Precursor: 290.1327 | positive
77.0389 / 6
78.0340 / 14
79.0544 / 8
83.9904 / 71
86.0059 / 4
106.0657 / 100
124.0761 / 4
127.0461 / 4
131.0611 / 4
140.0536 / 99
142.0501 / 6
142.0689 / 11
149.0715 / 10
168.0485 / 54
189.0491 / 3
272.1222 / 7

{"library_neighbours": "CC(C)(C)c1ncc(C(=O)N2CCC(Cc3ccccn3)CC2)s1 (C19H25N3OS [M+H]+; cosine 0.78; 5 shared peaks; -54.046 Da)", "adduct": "[M+H]+", "neutral_mass": "289.1249", "formula": "C15H19N3OS", "smiles": "C(C)c1cccnc1NC(=O)c1cnc(C(C)(C)C)s1", "instrument": "Bruker timsTOF Pro 2", "collision_energy": "40 eV", "ccs": "172.1"}
